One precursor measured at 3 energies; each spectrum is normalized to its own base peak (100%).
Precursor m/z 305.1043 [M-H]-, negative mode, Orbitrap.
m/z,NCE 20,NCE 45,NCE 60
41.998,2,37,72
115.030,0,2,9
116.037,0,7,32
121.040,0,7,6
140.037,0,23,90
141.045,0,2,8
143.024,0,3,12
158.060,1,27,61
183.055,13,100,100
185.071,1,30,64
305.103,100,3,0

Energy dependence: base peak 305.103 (C17H13N4O2-) at low CE -> 183.055 (C11H7N2O-) at high CE.
Fragment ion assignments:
185.071 C11H9N2O-, 183.055 C11H7N2O-, 158.060 C10H8NO-, 140.037 C9H4N2-, 41.998 CNO-
Proposed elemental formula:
C17H14N4O2
SMILES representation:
c1c(C(C)=O)ccc2[nH]cc(C=NNC(=O)c3ccncc3)c12
